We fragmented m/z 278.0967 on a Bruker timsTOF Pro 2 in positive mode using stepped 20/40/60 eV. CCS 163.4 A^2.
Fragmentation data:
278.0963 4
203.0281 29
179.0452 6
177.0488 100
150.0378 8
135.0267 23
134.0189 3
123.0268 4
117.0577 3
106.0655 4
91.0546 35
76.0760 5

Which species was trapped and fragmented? [M+H]+
Top-ranked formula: C13H15N3O2S
Output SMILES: c1ccccc1-c1cnc(NC(=O)NC(C)CO)s1
